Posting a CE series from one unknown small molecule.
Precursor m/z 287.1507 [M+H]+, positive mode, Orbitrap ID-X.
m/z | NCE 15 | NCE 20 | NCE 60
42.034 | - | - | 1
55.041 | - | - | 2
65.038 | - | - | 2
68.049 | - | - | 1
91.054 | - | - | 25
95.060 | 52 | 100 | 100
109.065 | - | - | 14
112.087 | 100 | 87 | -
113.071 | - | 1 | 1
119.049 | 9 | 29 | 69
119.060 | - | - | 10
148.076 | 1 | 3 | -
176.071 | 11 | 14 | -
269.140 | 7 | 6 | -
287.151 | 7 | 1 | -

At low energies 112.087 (C5H10N3+) dominates the spectrum; 95.060 (C5H7N2+) does so at high energies.
Propose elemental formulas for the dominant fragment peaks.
176.071 C10H10NO2+; 119.049 C8H7O+; 112.087 C5H10N3+; 95.060 C5H7N2+; 91.054 C7H7+
Chemical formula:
C15H18N4O2
Any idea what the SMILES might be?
Cc1ccc(C(=O)NCC(=O)NCc2ccn(C)n2)cc1
